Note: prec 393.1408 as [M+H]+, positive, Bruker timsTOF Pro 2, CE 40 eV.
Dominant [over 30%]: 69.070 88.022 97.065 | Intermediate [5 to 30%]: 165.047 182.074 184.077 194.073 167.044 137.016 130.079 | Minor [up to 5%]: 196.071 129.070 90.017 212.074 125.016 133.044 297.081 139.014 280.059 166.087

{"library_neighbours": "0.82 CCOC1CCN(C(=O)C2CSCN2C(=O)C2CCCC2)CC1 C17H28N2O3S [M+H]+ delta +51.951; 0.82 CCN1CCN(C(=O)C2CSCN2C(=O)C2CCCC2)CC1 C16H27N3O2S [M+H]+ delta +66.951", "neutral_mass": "392.1325", "formula": "C20H25ClN2O2S", "fragments": "194.073 C11H13ClN+; 184.077 C12H10NO+; 182.074 C10H13ClN+; 165.047 C10H10Cl+; 137.016 C8H6Cl+; 97.065 C6H9O+; 88.022 C3H6NS+; 69.070 C5H9+", "name": "N-{[1-(4-chlorophenyl)cyclopropyl]methyl}-3-cyclopentanecarbonyl-1,3-thiazolidine-4-carboxamide", "smiles": "O=C(NCC1(c2ccc(Cl)cc2)CC1)C1CSCN1C(=O)C1CCCC1"}
